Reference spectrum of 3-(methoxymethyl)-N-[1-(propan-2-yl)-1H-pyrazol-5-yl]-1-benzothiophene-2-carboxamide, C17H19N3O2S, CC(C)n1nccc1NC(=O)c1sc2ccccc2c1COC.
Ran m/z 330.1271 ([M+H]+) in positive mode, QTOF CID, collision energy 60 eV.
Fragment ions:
82.0404|4 / 91.0547|4 / 94.0407|100 / 103.0550|5 / 110.0358|29 / 122.0357|16 / 133.0115|4 / 134.0190|5 / 135.0272|8 / 146.0195|7 / 147.0272|42 / 160.0224|5 / 161.0064|7 / 175.0219|11 / 184.0245|4 / 228.0586|5
CCS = 176.6
